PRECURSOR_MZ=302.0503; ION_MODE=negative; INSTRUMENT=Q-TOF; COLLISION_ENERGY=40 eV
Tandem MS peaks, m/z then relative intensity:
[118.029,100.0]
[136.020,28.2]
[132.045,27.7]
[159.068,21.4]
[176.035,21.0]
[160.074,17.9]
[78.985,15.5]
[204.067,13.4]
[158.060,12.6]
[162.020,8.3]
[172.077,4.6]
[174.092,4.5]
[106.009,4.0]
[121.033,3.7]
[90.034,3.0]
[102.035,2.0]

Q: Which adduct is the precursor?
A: [M-H]-
Q: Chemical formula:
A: C12H14FNO5S
Q: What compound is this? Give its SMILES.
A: C(C)(C)(C(=O)Nc1cc(C(=O)O)ccc1F)S(C)(=O)=O
